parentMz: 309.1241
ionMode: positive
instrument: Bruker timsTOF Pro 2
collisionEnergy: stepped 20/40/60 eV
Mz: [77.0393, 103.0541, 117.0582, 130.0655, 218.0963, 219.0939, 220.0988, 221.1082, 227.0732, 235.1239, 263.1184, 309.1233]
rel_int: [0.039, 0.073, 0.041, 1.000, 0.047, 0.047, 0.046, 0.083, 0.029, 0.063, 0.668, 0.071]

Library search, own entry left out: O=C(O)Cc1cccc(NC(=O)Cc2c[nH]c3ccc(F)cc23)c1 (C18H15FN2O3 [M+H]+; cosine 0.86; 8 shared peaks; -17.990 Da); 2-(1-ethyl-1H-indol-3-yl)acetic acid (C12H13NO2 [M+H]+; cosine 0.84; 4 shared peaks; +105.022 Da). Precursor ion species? [M+H]+. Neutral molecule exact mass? 308.1161. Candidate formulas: C18H16N2O3 (+2.4 ppm), C16H21O4P (-3.0 ppm), C6H16F4N8S (+4.4 ppm), C16H13FN6 (-5.7 ppm), C13H22F2N2S2 (-7.9 ppm); 43 CHNOPSFCl formulas within 10 ppm. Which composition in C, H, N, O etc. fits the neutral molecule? C18H16N2O3. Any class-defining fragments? 130.0655 = indolylmethyl (quinolinium); 77.0393 = phenyl. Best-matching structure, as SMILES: c12ccccc1[nH]cc2CC(=O)Nc1cccc(CC(=O)O)c1.
